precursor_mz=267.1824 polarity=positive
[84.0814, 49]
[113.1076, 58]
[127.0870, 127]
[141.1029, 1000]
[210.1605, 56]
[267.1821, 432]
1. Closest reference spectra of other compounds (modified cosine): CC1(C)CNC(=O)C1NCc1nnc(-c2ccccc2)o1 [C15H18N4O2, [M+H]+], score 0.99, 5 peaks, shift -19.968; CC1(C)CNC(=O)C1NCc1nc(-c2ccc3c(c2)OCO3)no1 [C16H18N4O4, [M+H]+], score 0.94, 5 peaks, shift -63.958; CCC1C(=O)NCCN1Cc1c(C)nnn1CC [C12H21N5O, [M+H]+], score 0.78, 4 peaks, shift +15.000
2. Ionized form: [M+H]+
3. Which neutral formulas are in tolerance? C13H22N4O2 (+3.2 ppm), C12H27ClN2O2 (-3.7 ppm), C12H26O6 (+8.2 ppm); 7 CHNOPSFCl formulas within 10 ppm
4. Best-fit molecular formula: C13H22N4O2
5. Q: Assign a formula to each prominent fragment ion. 210.1605 C11H20N3O+, 141.1029 C7H13N2O+, 127.0870 C6H11N2O+, 113.1076 C6H13N2+, 84.0814 C5H10N+
6. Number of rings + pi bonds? 5
7. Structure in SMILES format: CC(C)(C)c1nnc(CNC2C(=O)NCC2(C)C)o1
8. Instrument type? Bruker timsTOF Pro 2
9. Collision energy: 20 eV
10. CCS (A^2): 168.4
